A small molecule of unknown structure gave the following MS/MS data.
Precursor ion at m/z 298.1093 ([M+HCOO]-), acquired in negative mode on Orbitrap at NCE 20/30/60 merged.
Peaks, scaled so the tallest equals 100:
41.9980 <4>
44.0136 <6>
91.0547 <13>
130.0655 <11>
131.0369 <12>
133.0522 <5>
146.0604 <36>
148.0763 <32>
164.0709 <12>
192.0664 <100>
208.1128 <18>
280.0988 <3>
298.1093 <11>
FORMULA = C16H15NO2
SMILES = O=C1CNC(c2ccccc2)C(c2ccccc2)O1
